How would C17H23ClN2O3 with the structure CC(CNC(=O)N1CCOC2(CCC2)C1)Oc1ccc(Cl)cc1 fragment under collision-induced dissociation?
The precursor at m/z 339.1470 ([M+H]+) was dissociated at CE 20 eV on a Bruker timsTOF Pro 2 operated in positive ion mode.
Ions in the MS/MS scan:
#m/z (Th) | RA | assignment
70.0293 | 42 | C3H4NO+
85.0652 | 145 | C5H9O+
128.1073 | 933 | C7H14NO+
154.0866 | 286 | C8H12NO2+
211.1446 | 538 | C11H19N2O2+
339.1473 | 999 | C17H24ClN2O3+
Collision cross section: 184.9
